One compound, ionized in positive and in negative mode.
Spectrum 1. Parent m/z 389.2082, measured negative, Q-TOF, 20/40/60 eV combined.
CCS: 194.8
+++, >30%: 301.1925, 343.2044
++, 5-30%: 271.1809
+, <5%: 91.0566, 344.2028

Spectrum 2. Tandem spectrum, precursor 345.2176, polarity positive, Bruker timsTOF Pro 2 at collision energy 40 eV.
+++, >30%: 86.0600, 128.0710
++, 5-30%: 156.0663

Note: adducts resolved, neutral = 344.2100 from 389.2082 as [M+HCOO]-; 344.2103 from 345.2176 as [M+H]+.
Question: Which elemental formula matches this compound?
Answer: C20H28N2O3
Question: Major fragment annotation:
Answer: from the [M+H]+ precursor, 156.0663 C7H10NO3+; 128.0710 C6H10NO2+; 86.0600 C4H8NO+
Question: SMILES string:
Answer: CC(=O)N1CCOCC1C(=O)NCC1(Cc2ccccc2)CCCC1
